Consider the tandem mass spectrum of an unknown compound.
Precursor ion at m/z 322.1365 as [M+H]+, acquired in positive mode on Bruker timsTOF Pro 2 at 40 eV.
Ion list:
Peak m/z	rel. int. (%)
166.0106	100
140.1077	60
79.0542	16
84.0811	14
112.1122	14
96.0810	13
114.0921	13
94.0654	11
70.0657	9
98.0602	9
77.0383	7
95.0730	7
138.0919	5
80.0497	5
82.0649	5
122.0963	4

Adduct [M+H]+ -> M = 322.1365 - 1.0073 = 321.1292 Da
42 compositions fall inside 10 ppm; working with C16H17F2N3O2 (+1.1 ppm; RDBE 9).
Fragment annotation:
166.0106 C8H2F2NO+, loss of C8H16N2O
140.1077 C8H14NO+, loss of C8H4F2N2O
114.0921 C6H12NO+, loss of C10H6F2N2O
112.1122 C7H14N+, loss of C9H4F2N2O2
96.0810 C6H10N+, loss of C10H8F2N2O2
94.0654 C6H8N+, loss of C10H10F2N2O2
84.0811 C5H10N+, loss of C11H8F2N2O2
79.0542 C6H7+, loss of C10H11F2N3O2
70.0657 C4H8N+, loss of C12H10F2N2O2
Cleaved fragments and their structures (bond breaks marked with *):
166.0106 *C(=O)c1c(F)cc(C#N)cc1F
140.1077 *CC1CN(C2CC2)CCO1
114.0921 *CN(CCO*)C1CC1
96.0810 *CCN(C*)C1CC1
Assigned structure N#Cc1cc(F)c(C(=O)NCC2CN(C3CC3)CCO2)c(F)c1; molecular formula C16H17F2N3O2.
